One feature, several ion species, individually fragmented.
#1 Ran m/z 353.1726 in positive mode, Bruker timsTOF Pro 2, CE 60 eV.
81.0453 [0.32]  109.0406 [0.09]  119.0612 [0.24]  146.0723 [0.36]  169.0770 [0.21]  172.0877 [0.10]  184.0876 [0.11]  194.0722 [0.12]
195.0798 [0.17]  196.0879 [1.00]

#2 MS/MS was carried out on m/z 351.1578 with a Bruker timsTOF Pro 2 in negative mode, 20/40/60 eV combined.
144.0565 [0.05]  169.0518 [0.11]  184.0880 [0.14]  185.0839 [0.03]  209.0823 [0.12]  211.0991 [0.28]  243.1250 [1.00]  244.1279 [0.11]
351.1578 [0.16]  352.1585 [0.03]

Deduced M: 352.1653 from 353.1726 as [M+H]+, 352.1651 from 351.1578 as [M-H]-.
Formula	C18H20N6O2
Fragments	from the [M-H]- precursor, 243.1250 C13H15N4O-; 211.0991 C12H11N4-; 209.0823 C12H9N4-; 184.0880 C11H10N3-; 169.0518 C9H5N4-
Smiles	c1(-c2cccnc2)c[nH]c(C2CC(OC)CN2C(=O)Cc2ccn[nH]2)n1
